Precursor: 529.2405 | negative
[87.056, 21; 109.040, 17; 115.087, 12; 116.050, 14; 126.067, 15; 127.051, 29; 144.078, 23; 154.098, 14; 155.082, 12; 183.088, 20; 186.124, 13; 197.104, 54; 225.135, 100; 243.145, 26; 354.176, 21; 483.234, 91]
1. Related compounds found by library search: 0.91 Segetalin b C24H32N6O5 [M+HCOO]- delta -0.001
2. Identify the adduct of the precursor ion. [M+HCOO]-
3. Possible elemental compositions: C25H33FN6OS (+0.5 ppm), C20H37FN2O10 (-1.9 ppm), C24H32N6O5 (-2.3 ppm), C19H36Cl2F2N8 (+3.1 ppm), C26H34FN4O2P (+4.0 ppm); 98 CHNOPSFCl formulas within 5 ppm
4. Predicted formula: C24H32N6O5
5. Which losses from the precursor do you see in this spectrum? CH2O2 (formic acid from the adduct) to 483.234
6. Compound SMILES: CC1NC(=O)CNC(=O)C(C(C)C)NC(=O)C(C)NC(=O)C(Cc2c[nH]c3ccccc23)NC1=O
7. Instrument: Orbitrap ID-X, MSn scans merged into one pseudo-MS2
8. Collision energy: stepped or merged NCE 15/20/40/60
